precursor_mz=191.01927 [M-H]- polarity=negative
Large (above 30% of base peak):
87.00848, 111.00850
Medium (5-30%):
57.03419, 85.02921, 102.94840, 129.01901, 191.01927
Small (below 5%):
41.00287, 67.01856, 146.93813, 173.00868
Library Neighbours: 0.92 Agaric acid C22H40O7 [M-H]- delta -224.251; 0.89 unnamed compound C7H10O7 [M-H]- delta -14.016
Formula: C6H8O7
Fragments: 129.01901 C5H5O4-, 111.00850 C5H3O3-, 87.00848 C3H3O3-, 85.02921 C4H5O2-, 57.03419 C3H5O-, 41.00287 C2HO-
Class: Carboxylic acids and derivatives / Tricarboxylic acids and derivatives
Name: citric acid
Smiles: O=C(O)CC(O)(CC(=O)O)C(=O)O
Reported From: Caenorhabditis elegans, Aronia melanocarpa, Vaccinium macrocarpon, Punica granatum and 16 more
Instrument: Orbitrap ID-X
Collision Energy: stepped or merged NCE 15/20/30/60
